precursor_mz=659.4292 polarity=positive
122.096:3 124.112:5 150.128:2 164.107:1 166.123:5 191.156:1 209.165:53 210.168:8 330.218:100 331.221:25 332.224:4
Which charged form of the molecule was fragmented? [2M+H]+. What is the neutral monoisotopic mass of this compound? 329.2103. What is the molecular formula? C19H27N3O2. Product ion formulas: 330.218 C19H28N3O2+, 209.165 C12H21N2O+, 124.112 C8H14N+. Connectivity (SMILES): CC(=O)N1CC2CCCC(NC(C)C(=O)Nc3ccccc3)C2C1. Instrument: Bruker timsTOF Pro 2. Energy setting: 20/40/60 eV combined. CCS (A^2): 248.8.
